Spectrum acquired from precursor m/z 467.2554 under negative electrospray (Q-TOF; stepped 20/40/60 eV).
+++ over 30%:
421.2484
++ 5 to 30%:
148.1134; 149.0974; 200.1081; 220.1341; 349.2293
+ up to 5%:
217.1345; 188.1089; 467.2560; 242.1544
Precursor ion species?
[M+HCOO]-
Write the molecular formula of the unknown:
C26H34N2O3
MS2 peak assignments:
421.2484 C26H33N2O3-, 220.1341 C13H18NO2-, 200.1081 C13H14NO-, 149.0974 C10H13O-, 148.1134 C10H14N-
Calc. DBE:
11
Structural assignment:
c1c(OC(C)C(=O)N2CCC(C(=O)NCc3ccccc3)CC2)ccc(C(C)C)c1C
